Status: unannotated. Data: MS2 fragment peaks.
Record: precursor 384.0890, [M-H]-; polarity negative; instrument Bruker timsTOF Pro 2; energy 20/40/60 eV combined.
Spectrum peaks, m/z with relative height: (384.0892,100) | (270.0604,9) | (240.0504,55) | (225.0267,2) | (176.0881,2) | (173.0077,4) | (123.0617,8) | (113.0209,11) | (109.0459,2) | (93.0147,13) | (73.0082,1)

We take [M-H]-, so the intact neutral weighs 384.0890 + 1.0073 = 385.0963 Da.
Within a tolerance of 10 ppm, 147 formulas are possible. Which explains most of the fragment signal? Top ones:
C16H12F5N5O +0.2 ppm, 100%
C18H18F3NO3S +0.9 ppm, 100%
C16H15N7O3S +1.5 ppm, 100%
Fragments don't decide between C18H18F3NO3S and C16H12F5N5O here. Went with C18H18F3NO3S (+0.9 ppm, RDBE 9).
Proposed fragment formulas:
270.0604 C12H13FNO3S-, loss of C6H4F2
240.0504 C11H11FNO2S-, loss of C7H6F2O
173.0077 C7H6FO2S-, loss of C11H11F2NO
113.0209 C6H3F2-, loss of C12H14FNO3S
93.0147 C6H2F-, loss of C12H15F2NO3S
Bond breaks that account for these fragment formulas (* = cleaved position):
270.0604 *C1(NS(=O)(=O)c2ccc(F)c(C)c2)CCOCC1
173.0077 *S(=O)(=O)c1ccc(F)c(C)c1
113.0209 *c1ccc(F)cc1F
The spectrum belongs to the C18H18F3NO3S compound Cc1cc(S(=O)(=O)NC2(c3ccc(F)cc3F)CCOCC2)ccc1F.
